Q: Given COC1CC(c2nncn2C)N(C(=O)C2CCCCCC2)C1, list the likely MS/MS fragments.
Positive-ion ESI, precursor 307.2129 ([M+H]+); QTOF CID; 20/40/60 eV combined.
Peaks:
M/Z  Height  Annotation
68.0509  0.05  C4H6N+
84.0569  0.75  C3H6N3+
97.1022  0.07  C7H13+
100.0767  0.40  C5H10NO+
183.1247  1.00  C8H15N4O+
307.2134  0.70  C16H27N4O2+
